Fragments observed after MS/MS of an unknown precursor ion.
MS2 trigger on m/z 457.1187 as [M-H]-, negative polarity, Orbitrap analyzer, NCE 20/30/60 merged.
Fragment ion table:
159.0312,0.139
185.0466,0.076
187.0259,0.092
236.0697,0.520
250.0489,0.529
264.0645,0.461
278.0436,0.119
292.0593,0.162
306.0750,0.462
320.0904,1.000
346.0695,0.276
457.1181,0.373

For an [M-H]- ion, the uncharged species has mass 457.1187 + 1.0073 = 458.1260 Da.
164 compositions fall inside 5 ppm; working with C26H19FN2O5 (-4.0 ppm; RDBE 18).
Annotated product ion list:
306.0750 C18H12NO4-, loss of C8H6FNO
292.0593 C17H10NO4-, loss of C9H8FNO
264.0645 C16H10NO3-, loss of C10H8FNO2
250.0489 C15H8NO3-, loss of C11H10FNO2
236.0697 C15H10NO2-, loss of C11H8FNO3
Possible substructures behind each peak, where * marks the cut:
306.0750 *n1cc(C(=O)c2ccccc2)c(=O)c2cc3c(cc21)OCCO3
Correct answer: O=C(Cn1cc(C(=O)c2ccccc2)c(=O)c2cc3c(cc21)OCCO3)Nc1ccc(F)cc1 with formula C26H19FN2O5
